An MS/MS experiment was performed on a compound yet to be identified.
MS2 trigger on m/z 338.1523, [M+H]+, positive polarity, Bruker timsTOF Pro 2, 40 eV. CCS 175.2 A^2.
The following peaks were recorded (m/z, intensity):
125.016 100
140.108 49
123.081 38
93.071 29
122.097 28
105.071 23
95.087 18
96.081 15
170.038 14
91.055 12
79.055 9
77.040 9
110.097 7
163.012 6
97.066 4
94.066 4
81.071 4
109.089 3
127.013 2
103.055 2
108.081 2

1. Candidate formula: C18H24ClNO3
2. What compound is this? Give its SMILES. CCOC1CC(NC(=O)Cc2ccccc2Cl)C12CCOCC2
